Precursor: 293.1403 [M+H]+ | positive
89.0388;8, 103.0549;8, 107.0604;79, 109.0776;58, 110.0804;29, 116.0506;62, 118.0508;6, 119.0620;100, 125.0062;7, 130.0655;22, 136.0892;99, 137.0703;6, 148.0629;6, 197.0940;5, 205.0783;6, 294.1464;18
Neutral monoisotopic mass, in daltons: 292.1324
State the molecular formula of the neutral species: C17H16N4O
Structure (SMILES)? N#Cc1ccc(CCC(=O)N2CCc3ncncc3C2)cc1
MS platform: Bruker timsTOF Pro 2
Which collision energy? 40 eV
CCS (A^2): 161.2
